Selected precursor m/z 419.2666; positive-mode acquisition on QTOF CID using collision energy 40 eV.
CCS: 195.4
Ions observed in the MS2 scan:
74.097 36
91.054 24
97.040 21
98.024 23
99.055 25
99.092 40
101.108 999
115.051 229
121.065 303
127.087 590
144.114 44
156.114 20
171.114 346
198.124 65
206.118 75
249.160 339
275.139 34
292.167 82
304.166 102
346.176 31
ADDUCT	[M+H]+
NEUTRAL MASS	418.2580
PRECURSOR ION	C22H35N4O4+
FORMULA	C22H34N4O4
SMILES	CCC(C)NC(=O)CCNC(=O)N1CCCN(C(=O)Cc2ccccc2OC)CC1
